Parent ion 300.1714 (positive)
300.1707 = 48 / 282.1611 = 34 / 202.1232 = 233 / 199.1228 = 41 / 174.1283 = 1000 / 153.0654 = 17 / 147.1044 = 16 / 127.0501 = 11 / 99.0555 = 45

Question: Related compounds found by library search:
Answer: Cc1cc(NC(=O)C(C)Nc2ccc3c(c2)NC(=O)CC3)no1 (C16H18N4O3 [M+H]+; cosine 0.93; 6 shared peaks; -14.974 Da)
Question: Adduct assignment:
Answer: [M+H]+
Question: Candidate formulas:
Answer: C14H22FN3O3 (-1.3 ppm), C8H23FN7O2P (+2.1 ppm), C17H21N3O2 (+2.5 ppm), C12H22ClN7 (+5.4 ppm), C12H19F2N7 (-9.6 ppm); 22 CHNOPSFCl formulas within 10 ppm
Question: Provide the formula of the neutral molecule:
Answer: C17H21N3O2
Question: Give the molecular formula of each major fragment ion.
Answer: 282.1611 C17H20N3O+; 202.1232 C13H16NO+; 199.1228 C13H15N2+; 174.1283 C12H16N+; 99.0555 C4H7N2O+
Question: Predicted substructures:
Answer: amide; aniline nitrogen; benzene ring
Question: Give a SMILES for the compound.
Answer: Cc1cc(NC(=O)C(C)Nc2cccc3c2CCCC3)no1
Question: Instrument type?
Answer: Bruker timsTOF Pro 2
Question: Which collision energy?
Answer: 20 eV
Question: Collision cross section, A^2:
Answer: 173.4
